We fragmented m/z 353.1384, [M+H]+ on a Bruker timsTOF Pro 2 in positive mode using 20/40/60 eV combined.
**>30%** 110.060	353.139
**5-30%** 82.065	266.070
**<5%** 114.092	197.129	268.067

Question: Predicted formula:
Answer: C16H21ClN4O3
Question: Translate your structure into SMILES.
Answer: C1(NC(=O)c2ccc(Cl)cn2)CC(=O)N(CCN2CCOCC2)C1
